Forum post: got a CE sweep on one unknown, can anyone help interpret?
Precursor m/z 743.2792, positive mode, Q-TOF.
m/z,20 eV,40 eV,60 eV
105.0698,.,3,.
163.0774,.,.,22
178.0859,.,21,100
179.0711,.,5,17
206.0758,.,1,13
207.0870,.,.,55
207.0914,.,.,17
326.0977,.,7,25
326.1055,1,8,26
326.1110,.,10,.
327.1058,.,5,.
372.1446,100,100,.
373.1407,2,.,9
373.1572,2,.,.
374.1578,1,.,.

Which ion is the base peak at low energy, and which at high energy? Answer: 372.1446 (C20H22NO6+) and 178.0859 (C10H12NO2+), respectively.
ADDUCT: [2M+H]+
FORMULA: C20H21NO6
SMILES: CCOC(=O)c1ccc(OCC(=O)Nc2ccc3c(c2)OCCCO3)cc1
